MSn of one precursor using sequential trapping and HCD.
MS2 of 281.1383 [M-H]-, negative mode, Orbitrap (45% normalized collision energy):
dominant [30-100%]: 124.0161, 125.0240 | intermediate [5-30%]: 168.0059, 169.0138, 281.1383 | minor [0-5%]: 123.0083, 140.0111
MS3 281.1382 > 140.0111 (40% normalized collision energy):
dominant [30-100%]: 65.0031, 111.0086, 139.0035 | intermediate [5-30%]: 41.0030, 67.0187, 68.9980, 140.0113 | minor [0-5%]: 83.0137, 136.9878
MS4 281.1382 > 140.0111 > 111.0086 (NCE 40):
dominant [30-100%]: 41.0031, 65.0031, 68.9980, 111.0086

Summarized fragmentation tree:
C15H21O5- -(C9H17O)-> C6H4O4- -(CHO)-> C5H3O3-
FORMULA: C15H22O5
SMILES: c1(O)c(O)cc(C(=O)OCCCCCCCC)cc1O
NAME: Octyl gallate
